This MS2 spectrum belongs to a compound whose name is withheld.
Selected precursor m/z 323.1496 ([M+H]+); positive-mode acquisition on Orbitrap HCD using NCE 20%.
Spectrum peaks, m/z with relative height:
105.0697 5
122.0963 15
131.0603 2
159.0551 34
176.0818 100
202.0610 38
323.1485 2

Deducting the [M+H]+ adduct from the precursor gives 323.1496 - 1.0073 = 322.1423 Da.
Got 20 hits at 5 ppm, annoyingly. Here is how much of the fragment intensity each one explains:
C13H19ClN8 +0.6 ppm, 63%
C18H18N4O2 -2.0 ppm, 100%
C9H20FN8O2P -2.4 ppm, 82%
C11H15FN10O +2.8 ppm, 80%
C10H20ClFN8O -2.9 ppm, 30%
Of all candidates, C18H18N4O2 explains the product ions best (-2.0 ppm, RDBE 12).
Candidate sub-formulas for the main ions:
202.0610 C10H8N3O2+, loss of C8H11N
176.0818 C9H10N3O+, loss of C9H9NO
159.0551 C9H7N2O+, loss of C9H12N2O
122.0963 C8H12N+, loss of C10H7N3O2
105.0697 C8H9+, loss of C10H10N4O2
The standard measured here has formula C18H18N4O2 and structure c1(CNC(=O)NCCc2ccccc2)nccnc1-c1ccoc1.
